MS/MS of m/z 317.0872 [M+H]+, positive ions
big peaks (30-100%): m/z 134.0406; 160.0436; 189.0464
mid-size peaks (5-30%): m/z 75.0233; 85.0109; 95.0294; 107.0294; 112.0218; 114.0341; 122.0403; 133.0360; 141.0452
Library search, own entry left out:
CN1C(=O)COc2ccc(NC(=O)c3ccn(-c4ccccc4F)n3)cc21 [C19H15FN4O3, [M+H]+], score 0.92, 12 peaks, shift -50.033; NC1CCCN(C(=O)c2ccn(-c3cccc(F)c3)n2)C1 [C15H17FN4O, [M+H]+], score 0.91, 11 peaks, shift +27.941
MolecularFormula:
C15H13FN4OS
Ion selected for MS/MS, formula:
C15H14FN4OS+
Calc. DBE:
11
Identify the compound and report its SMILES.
O=C(NCCc1cscn1)c1ccn(-c2ccccc2F)n1
Known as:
1-(2-fluorophenyl)-N-[2-(1,3-thiazol-4-yl)ethyl]-1H-pyrazole-3-carboxamide
Instrument:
Bruker timsTOF Pro 2
CE:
60 eV
Collision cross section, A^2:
174.6
